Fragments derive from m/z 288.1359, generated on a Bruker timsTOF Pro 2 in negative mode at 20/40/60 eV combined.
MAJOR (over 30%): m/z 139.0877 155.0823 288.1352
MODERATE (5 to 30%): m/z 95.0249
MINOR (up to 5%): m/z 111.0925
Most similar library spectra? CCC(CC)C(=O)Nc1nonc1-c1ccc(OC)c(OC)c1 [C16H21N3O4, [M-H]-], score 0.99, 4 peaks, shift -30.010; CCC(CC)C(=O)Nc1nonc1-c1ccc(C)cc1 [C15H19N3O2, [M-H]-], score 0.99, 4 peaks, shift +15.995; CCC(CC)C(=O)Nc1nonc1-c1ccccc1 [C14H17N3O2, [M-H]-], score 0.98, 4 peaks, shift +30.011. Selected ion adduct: [M-H]-. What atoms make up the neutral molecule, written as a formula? C15H19N3O3. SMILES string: CCC(CC)C(=O)Nc1nonc1-c1ccc(OC)cc1.
